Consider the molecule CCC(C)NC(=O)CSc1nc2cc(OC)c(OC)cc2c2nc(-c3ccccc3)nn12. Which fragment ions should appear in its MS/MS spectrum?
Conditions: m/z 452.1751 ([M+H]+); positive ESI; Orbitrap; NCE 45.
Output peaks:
  peak_mz        RA
 452.1762       4.7
 396.1139       6.8
 392.0741       4.9
 379.0860      57.1
 351.0910      70.9
 339.0912      11.9
 338.0828       4.5
 323.1141     100.0
 322.1303      12.9
 319.1197      13.0
 307.1192      17.3
 296.1274       9.8
 254.0596       4.6
 248.0493      13.2
 220.0303     100.0
  74.0058       8.4
